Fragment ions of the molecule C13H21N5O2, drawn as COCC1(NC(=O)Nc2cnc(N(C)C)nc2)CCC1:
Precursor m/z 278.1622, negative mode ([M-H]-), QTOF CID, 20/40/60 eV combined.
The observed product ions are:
Tall: m/z 137.083 [C6H9N4-]; 122.060 [C7H8NO-]
Medium: m/z 121.052 [C5H5N4-]
Short: m/z 278.163 [C13H20N5O2-]
